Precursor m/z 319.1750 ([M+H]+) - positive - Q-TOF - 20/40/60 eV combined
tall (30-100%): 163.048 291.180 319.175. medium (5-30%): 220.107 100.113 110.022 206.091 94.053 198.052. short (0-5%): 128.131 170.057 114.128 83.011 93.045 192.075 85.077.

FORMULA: C14H21F3N4O
SMILES: CC(C)CN1CCN(Cc2ccn(CC(F)(F)F)n2)CC1=O
